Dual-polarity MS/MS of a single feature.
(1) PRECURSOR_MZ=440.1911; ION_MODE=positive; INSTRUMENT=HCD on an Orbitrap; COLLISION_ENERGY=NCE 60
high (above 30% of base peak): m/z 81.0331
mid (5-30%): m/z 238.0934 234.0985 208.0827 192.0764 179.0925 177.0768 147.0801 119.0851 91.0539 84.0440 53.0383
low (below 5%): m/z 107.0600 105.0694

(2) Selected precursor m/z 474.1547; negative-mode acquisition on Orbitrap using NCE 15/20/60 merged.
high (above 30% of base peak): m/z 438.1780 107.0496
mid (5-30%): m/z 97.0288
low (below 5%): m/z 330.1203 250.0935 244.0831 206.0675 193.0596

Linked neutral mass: 439.1838 from 440.1911 as [M+H]+; 439.1853 from 474.1547 as [M+Cl]-
Which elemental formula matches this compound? C22H25N5O5
Which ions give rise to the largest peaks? from the [M+Cl]- precursor, 438.1780 C22H24N5O5-, 250.0935 C10H12N5O3-, 107.0496 C7H7O-
Report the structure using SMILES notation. Cc1ccccc1OCC(O)Cn1c(NCc2ccco2)nc2c1c(=O)n(C)c(=O)n2C
